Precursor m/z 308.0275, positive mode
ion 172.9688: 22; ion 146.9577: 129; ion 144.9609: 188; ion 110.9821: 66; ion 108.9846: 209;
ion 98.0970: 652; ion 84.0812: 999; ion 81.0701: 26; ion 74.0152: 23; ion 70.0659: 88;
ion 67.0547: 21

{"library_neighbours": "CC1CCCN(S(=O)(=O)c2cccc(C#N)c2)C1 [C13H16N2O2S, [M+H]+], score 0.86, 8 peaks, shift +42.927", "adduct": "[M+H]+", "neutral_mass": "307.0201", "formula": "C12H15Cl2NO2S", "precursor_ion": "C12H16Cl2NO2S+", "fragments": "144.9609 C6H3Cl2+, 108.9846 C6H2Cl+, 98.0970 C6H12N+, 84.0812 C5H10N+, 70.0659 C4H8N+", "smiles": "Clc1ccc(S(=O)(=O)N2CCCC(C)C2)cc1Cl", "name": "1-(3,4-dichlorobenzenesulfonyl)-3-methylpiperidine", "instrument": "Bruker timsTOF Pro 2", "collision_energy": "60 eV", "ccs": "163.3"}
